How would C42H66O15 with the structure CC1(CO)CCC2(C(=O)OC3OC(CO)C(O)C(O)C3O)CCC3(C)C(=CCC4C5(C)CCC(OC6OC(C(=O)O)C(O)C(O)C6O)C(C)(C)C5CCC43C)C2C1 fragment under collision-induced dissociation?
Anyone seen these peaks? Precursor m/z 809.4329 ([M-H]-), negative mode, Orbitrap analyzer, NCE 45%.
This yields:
big peaks (30-100%):
75.0084 85.0291 113.0241
